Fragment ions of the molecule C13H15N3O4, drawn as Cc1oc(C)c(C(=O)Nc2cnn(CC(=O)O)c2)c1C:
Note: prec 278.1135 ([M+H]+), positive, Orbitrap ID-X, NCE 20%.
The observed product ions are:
+++ (over 30%): 111.0804 [C7H11O+] 137.0598 [C8H9O2+] 278.1137 [C13H16N3O4+]
++ (5 to 30%): 232.1082 [C12H14N3O2+]
+ (up to 5%): 168.0404 [C6H6N3O3+]
